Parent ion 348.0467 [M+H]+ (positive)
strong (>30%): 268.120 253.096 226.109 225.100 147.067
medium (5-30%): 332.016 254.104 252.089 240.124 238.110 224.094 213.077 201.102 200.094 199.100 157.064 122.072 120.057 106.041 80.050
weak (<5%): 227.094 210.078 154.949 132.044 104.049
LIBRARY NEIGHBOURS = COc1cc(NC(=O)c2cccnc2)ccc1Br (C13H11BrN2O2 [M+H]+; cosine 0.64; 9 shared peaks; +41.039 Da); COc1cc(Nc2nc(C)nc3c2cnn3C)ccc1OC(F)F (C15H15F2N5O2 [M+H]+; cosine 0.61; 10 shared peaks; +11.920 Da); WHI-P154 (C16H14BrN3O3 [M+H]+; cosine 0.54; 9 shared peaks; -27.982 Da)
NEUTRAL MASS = 347.0382
FORMULA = C14H14BrN5O
GROUPS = methoxy; aniline nitrogen; benzene ring; pyrazole; pyrimidine; aryl bromide
SMILES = c1c(Nc2nc(C)nc3c2cnn3C)ccc(Br)c1OC
INSTRUMENT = Bruker timsTOF Pro 2
COLLISION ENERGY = 60 eV
CCS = 175.6
